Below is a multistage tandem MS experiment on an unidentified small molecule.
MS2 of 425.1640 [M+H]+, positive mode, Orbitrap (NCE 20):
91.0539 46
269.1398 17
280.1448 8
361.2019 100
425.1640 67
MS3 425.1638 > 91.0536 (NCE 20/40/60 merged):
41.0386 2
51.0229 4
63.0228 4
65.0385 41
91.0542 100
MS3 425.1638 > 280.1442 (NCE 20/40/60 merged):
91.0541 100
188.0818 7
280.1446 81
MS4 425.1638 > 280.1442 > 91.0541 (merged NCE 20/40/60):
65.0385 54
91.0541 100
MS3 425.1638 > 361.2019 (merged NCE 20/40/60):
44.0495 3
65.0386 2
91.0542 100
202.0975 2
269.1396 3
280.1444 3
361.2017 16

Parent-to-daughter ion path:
C22H25N4O3S+ -(C15H18N4O3S)-> C7H7+
FORMULA	C22H24N4O3S
SMILES	N#Cc1cc2c(nc1N1CC3CN(S(=O)(=O)Cc4ccccc4)CC3C1)CCOC2
